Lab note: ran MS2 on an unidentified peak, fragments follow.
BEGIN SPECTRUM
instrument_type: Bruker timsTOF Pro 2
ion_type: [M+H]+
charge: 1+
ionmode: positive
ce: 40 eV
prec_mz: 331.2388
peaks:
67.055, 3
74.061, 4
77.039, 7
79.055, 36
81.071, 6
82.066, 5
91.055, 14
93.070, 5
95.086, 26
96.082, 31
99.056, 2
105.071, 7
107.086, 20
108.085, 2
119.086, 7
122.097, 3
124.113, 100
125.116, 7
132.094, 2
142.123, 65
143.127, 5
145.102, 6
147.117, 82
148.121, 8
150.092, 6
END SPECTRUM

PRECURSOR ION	C20H31N2O2+
FORMULA	C20H30N2O2
RDBE	7
SMILES	Cc1cc(C)c(CCNC(=O)N2CCC(O)CC23CCC3)c(C)c1
